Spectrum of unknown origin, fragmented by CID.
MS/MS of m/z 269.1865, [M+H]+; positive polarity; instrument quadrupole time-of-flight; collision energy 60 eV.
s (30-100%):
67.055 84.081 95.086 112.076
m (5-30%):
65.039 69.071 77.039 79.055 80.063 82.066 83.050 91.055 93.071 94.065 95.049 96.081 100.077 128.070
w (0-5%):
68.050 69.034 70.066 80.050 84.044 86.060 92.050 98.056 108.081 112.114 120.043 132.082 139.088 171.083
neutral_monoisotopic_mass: 268.1787
What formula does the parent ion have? C14H25N2O3+
Exercise: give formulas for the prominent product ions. 112.076 C6H10NO+; 95.086 C7H11+; 84.081 C5H10N+; 77.039 C6H5+; 67.055 C5H7+
Which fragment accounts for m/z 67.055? C5H7+
Precursor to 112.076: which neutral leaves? C8H15NO2
Class-specific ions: 84.081 = tetrahydropyridinium (piperidine type)
Assigned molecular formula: C14H24N2O3
Ring/double-bond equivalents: 4
functional_groups: amide, lactam, alcohol
Annotated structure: CC1(C(=O)NCC2(CO)CCCC2)CCC(=O)NC1
